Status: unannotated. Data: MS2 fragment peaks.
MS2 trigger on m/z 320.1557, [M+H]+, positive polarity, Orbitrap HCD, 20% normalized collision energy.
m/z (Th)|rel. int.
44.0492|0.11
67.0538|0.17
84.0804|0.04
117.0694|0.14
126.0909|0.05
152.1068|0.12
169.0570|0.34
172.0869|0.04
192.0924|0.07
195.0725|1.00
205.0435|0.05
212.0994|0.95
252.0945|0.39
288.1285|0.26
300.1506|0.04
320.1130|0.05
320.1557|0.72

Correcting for [M+H]+, the parent compound comes out at 320.1557 - 1.0073 = 319.1484 Da.
Exam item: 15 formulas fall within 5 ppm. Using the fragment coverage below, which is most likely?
C10H16F3N9 +1.1 ppm, 76%
C12H22FN5O2S +1.9 ppm, 86%
C11H21N5O6 -2.4 ppm, 92%
C17H19F2N3O -3.7 ppm, 92%
Fragment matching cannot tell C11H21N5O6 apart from C17H19F2N3O; the correct formula is C17H19F2N3O (-3.7 ppm, RDBE 9).
Identify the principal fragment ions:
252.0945 C12H12F2N3O+, loss of C5H8
212.0994 C10H12F2N3+, loss of C7H8O
195.0725 C10H9F2N2+, loss of C7H11NO
169.0570 C8H7F2N2+, loss of C9H13NO
67.0538 C5H7+, loss of C12H13F2N3O
Portions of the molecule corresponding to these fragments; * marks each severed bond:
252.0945 *CC(=O)NC(C)c1nc2ccccc2n1C(F)F
212.0994 *NC(C)c1nc2ccccc2n1C(F)F
195.0725 *C(C)c1nc2ccccc2n1C(F)F
169.0570 *c1nc2ccccc2n1C(F)F
ID: CC(NC(=O)CC1C=CCC1)c1nc2ccccc2n1C(F)F  FORMULA: C17H19F2N3O
